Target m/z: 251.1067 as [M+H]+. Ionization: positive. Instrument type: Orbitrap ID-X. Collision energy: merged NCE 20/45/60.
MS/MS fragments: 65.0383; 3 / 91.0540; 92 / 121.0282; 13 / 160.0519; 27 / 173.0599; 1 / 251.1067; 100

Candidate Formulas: C17H14O2 (+0.2 ppm), C9H15F5O2 (+0.8 ppm), C9H16ClFN4O (-1.0 ppm), C12H17F3S (-3.5 ppm); 11 CHNOPSFCl formulas within 5 ppm
Formula: C17H14O2
Precursor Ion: C17H15O2+
Np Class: Polyketides; Chromanes; Chromones
Smiles: O=c1cc(CCc2ccccc2)oc2ccccc12
Name: 2-(2-Phenylethyl)chromone
Main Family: Thymelaeaceae
